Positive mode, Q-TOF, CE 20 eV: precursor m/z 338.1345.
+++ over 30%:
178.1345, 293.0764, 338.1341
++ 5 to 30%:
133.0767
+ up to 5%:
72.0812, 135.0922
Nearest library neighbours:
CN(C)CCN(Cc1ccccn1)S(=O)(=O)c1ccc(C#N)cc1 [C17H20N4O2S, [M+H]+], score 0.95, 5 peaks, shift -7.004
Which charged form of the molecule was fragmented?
[M+H]+
Mass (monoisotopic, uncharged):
337.1260
Possible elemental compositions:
C24H16FN (+1.6 ppm), C17H24NO2PS (+2.0 ppm), C10H20ClN7O4 (+2.1 ppm), C16H20FN3O2S (+3.6 ppm); 58 CHNOPSFCl formulas within 10 ppm
Candidate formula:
C16H20FN3O2S
Molecular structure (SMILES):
CN(C)CCN(Cc1ccccn1)S(=O)(=O)c1cccc(F)c1
Name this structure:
N-[2-(dimethylamino)ethyl]-3-fluoro-N-[(pyridin-2-yl)methyl]benzene-1-sulfonamide
